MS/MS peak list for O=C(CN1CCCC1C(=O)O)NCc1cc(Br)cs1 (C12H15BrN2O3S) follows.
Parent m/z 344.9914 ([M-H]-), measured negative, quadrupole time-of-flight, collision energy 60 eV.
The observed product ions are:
78.9180	100
110.0081	3
114.0566	4
126.0567	13
160.9065	72
CCS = 173.6
